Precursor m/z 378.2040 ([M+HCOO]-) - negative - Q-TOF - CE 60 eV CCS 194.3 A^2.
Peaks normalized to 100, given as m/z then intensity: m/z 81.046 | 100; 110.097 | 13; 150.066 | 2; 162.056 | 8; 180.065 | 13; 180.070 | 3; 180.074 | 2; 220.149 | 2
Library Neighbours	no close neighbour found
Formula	C18H27N3O3
Precursor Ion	C19H28N3O5-
Fragments	180.065 C9H10NO3-, 162.056 C9H8NO2-, 110.097 C7H12N-, 81.046 C4H5N2-
Rdbe	7
Groups	carboxylic acid, amide, pyrazole
Smiles	CCC(CC)n1nc(C)cc1C(=O)NC1CC2CC(C(=O)O)CC21
